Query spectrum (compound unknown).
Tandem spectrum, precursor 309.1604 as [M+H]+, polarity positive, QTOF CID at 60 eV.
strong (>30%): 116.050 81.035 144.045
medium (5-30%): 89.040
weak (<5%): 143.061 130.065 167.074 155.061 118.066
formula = C19H20N2O2
groups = amide, benzene ring, indole, furan
smiles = [nH]1ccc2ccc(C(=O)N(Cc3ccco3)C3CCCC3)cc12
